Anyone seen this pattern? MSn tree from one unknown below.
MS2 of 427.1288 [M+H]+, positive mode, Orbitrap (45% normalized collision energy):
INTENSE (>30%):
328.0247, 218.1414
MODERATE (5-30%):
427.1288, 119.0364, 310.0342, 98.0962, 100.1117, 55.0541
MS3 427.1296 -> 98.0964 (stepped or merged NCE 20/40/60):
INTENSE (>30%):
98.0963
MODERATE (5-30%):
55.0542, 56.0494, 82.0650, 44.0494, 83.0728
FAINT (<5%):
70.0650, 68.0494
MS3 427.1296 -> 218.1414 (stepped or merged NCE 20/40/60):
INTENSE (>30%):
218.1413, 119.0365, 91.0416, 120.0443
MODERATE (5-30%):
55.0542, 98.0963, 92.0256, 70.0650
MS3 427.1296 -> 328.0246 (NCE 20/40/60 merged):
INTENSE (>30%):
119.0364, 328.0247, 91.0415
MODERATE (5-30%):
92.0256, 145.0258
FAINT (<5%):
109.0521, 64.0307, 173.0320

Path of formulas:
C20H22F3N2O3S+ -(C14H10F3NO3S)-> C6H12N+
C20H22F3N2O3S+ -(C7H4F3O2S)-> C13H18N2O+
C20H22F3N2O3S+ -(C6H13N)-> C14H9F3NO3S+
{"formula": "C20H21F3N2O3S", "smiles": "O=C(c1ccc(NS(=O)(=O)c2cccc(C(F)(F)F)c2)cc1)N1CCCCCC1"}
